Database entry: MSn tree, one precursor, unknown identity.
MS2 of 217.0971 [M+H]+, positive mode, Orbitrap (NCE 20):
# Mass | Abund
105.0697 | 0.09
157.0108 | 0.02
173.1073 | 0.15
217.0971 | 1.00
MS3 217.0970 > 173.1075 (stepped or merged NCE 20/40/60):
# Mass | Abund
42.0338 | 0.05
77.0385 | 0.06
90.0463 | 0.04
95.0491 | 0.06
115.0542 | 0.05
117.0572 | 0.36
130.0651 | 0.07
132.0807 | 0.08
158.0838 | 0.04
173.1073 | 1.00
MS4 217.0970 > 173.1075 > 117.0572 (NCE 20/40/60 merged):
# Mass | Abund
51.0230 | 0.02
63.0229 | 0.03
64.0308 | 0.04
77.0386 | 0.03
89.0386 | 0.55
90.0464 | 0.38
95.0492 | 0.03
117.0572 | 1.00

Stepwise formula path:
C12H13N2O2+ -(CO2)-> C11H13N2+
Empirical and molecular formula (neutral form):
C12H12N2O2
Connectivity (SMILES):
OC(=O)c1c(C)nn(-c2ccccc2)c1C
